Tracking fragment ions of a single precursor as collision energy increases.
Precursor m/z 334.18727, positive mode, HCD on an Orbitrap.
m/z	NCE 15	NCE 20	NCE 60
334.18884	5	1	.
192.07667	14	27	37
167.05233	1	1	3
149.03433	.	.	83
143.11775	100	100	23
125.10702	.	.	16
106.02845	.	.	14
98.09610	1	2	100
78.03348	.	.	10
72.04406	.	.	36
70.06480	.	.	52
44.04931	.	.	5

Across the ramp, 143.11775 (C7H15N2O+) is the base peak at the low end and 98.09610 (C6H12N+) at the high end.
What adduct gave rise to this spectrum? [M+H]+. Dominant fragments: 192.07667 C9H10N3O2+; 149.03433 C7H5N2O2+; 143.11775 C7H15N2O+; 125.10702 C7H13N2+; 106.02845 C6H4NO+; 98.09610 C6H12N+; 78.03348 C5H4N+; 72.04406 C3H6NO+. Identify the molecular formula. C16H23N5O3. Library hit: 6-{[(1-ethyl-2-oxopiperidin-3-yl)carbamoyl]amino}-N,N-dimethylpyridine-3-carboxamide. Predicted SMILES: CCN1CCCC(NC(=O)Nc2ccc(C(=O)N(C)C)cn2)C1=O.
